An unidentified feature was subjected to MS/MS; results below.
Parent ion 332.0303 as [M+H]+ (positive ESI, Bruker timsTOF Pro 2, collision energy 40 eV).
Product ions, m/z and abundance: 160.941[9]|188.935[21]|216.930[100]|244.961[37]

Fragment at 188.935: C6H3BrFO+
Elemental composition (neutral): C13H15BrFNO3
Which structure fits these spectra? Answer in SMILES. CCOc1ccc(Br)c(C(=O)NC2CC(O)C2)c1F
